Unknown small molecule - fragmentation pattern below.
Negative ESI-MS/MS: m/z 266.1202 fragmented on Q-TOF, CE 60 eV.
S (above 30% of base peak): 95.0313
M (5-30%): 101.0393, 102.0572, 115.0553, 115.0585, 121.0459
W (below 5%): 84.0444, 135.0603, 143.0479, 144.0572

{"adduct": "[M-H]-", "neutral_mass": "267.1271", "formula": "C14H18FNO3", "groups": "carboxylic acid; amide; benzene ring; aryl fluoride", "smiles": "Fc1ccc(C(C)CC(=O)NCCCC(=O)O)cc1", "name": "4-[3-(4-fluorophenyl)butanamido]butanoic acid"}
